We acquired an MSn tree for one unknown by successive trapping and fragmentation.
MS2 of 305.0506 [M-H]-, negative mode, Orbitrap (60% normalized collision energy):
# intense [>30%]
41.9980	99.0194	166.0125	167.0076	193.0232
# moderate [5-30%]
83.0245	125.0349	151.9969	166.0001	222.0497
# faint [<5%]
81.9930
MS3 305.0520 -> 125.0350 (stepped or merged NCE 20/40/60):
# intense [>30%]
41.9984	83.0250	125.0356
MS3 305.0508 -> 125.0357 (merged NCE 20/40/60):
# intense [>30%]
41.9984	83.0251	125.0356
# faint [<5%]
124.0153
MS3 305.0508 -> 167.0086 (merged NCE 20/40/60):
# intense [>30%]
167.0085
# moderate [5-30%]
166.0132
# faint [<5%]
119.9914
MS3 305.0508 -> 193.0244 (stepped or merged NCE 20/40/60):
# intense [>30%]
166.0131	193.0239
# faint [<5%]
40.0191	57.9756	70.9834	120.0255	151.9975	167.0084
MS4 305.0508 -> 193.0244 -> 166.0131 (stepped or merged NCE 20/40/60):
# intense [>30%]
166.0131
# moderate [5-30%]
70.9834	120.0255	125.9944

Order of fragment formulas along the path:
C13H10FN4O2S- -(C8H5FN2S)-> C5H5N2O2-
C13H10FN4O2S- -(C8H5FN2S)-> C5H5N2O2-
C13H10FN4O2S- -(C6H6N2O2)-> C7H4FN2S-
C13H10FN4O2S- -(C4H4N2O2)-> C9H6FN2S- -(CHN)-> C8H5FNS-
{"formula": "C13H11FN4O2S", "smiles": "O=C1CNC(=O)N1C1CN(c2nc3c(F)cccc3s2)C1"}
